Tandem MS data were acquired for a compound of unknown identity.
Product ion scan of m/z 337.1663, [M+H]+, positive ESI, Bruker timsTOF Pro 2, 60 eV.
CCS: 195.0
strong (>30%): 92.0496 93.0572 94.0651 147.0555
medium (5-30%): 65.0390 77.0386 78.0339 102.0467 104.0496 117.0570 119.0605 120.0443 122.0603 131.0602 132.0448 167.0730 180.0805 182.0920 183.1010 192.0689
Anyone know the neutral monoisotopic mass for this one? 336.1586
Which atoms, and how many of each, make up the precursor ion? C19H21N4O2+
Give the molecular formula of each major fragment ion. 147.0555 C8H7N2O+; 93.0572 C6H7N+; 92.0496 C6H6N+
Can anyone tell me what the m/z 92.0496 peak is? C6H6N+
Precursor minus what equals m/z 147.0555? C11H14N2O
Key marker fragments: 77.0386 = phenyl
Molecular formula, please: C19H20N4O2
Unsaturation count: 12
Present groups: amide; benzene ring; pyridine
Candidate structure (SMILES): CCCc1nc(C(NC(=O)c2ccc(C)nc2)c2ccccc2)no1
